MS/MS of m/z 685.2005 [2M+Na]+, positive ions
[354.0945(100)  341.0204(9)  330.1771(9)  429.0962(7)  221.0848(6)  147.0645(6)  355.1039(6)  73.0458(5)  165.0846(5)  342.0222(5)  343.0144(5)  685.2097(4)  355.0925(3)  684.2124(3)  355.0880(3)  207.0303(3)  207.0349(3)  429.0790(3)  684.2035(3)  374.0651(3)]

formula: C12H20F3NO4S
precursor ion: C24H40F6N2NaO8S2+
smiles: O=S(=O)(CC1CCOC1)N1CCC(C(O)C(F)(F)F)CC1
instrument: Bruker timsTOF Pro 2
collision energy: 20/40/60 eV combined
ccs: 243.3
